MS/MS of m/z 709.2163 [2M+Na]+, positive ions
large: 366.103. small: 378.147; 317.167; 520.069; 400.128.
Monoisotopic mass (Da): 343.1144
What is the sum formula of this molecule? C15H16F3N3O3
Instrument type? Bruker timsTOF Pro 2
CE: 20 eV
CCS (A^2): 246.3
